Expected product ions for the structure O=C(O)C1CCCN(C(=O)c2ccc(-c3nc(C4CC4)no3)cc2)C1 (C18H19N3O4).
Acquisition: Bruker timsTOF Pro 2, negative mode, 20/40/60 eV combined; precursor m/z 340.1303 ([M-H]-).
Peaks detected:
- > 30 %: 296.140, 340.130
- 5–30 %: 144.033, 185.072
- ≤ 5 %: 170.048, 184.065, 200.047
